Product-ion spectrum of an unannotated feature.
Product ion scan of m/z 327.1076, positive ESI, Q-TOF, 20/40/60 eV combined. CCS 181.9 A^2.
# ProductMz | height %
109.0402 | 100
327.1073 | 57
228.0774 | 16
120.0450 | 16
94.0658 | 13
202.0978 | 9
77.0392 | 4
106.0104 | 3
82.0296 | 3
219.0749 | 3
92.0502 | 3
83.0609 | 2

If [M+H]+ is correct, the neutral compound is 327.1076 - 1.0073 = 326.1003 Da.
Mass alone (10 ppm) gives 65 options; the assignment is C14H13F3N4O2, error +3.9 ppm, RDBE 9.
Can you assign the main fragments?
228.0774 C12H10N3O2+, loss of C2H4F3N
202.0978 C11H12N3O+, loss of C3H2F3NO
106.0104 C3H2F2NO+, loss of C11H12FN3O
Confirmed: c1cc(NC(=O)c2cn[nH]c2C)ccc1C(=O)NCC(F)(F)F (C14H13F3N4O2).
